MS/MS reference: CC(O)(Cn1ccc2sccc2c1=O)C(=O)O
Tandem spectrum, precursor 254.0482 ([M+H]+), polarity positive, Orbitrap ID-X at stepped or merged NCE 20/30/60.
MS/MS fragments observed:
208.0428: 100 C10H10NO2S+
152.0164: 53 C7H6NOS+
254.0479: 14 C11H12NO4S+
165.0243: 6 C8H7NOS+
151.0087: 5 C7H5NOS+
166.0322: 4 C8H8NOS+
134.0059: 4 C7H4NS+
190.0322: 4 C10H8NOS+
